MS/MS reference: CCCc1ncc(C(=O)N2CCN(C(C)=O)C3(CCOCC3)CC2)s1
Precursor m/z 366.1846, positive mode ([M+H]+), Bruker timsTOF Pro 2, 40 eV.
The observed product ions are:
- High (>30%): 197.0748 [C9H13N2OS+] 154.0326 [C7H8NOS+] 126.0376 [C6H8NS+]
- Mid (5-30%): 256.1119 [C11H18N3O2S+] 214.1011 196.0905 [C9H14N3S+] 195.1495 [C11H19N2O+] 97.0762 [C5H9N2+] 86.0601 [C4H8NO+] 85.0759 [C4H9N2+] 81.0698 [C6H9+]
